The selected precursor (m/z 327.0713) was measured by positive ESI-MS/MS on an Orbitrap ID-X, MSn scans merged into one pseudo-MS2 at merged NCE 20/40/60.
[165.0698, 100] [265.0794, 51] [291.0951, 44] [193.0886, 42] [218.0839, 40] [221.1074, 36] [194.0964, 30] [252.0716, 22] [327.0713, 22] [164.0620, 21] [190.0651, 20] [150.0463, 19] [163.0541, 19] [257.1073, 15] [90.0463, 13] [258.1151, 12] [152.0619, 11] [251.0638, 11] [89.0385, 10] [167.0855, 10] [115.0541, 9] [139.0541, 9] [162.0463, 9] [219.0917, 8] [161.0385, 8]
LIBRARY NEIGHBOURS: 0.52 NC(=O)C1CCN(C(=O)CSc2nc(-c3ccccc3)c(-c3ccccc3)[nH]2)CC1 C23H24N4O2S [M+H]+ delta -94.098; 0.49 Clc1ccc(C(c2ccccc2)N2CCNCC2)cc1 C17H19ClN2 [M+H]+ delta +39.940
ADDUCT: [M+H]+
NEUTRAL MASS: 326.0644
FORMULA: C18H15ClN2S
FRAGMENTS: 291.0951 C18H15N2S+, 265.0794 C16H13N2S+, 258.1151 C18H14N2+, 257.1073 C18H13N2+, 252.0716 C15H12N2S+, 251.0638 C15H11N2S+, 221.1074 C15H13N2+, 218.0839 C15H10N2+
NEUTRAL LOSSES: ClH (hydrogen chloride) to 291.0951
SMILES: ClC1CSc2nc(-c3ccccc3)c(-c3ccccc3)n2C1
